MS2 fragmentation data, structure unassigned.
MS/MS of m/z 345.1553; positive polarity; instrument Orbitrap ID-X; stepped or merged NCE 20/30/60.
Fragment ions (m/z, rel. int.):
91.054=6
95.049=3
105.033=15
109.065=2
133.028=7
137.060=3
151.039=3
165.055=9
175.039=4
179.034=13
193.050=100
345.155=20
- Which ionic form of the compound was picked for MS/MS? [M+H]+
- Which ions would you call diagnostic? 105.033 = benzoyl
- Formula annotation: C17H20N4O4
- Write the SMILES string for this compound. c1(C)cc(OC)c(C(=O)O)cc1C(=O)N1CCCC1c1nncn1C
